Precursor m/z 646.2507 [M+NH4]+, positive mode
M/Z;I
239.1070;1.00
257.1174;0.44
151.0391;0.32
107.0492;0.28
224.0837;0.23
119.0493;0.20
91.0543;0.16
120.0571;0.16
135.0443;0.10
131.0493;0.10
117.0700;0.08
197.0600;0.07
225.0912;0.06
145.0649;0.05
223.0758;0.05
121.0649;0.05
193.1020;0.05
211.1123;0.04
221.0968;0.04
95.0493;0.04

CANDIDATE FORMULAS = C27H36ClF6N4O2P (0.0 ppm), C30H36ClF3N2O7 (+0.9 ppm), C32H36O13 (+2.0 ppm), C27H42F2O10S2 (-3.0 ppm), C17H41ClN10O9S2 (-3.1 ppm); 443 CHNOPSFCl formulas within 5 ppm
FORMULA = C32H36O13
DIAGNOSTIC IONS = 107.0492 = hydroxybenzyl; 91.0543 = benzyl/tropylium
CLASS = Phenylpropanoids and polyketides / Macrolides and analogues
NP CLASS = Terpenoids; Monoterpenoids
SMILES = c1cc2ccc1CCOC(=O)CC1C(=COC(OC3OC(CO)C(O)C(O)C3O)C1=CC)C(=O)OCCc1ccc(O)c(c1)O2
INSTRUMENT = Orbitrap ID-X
COLLISION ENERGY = 60% (normalized)
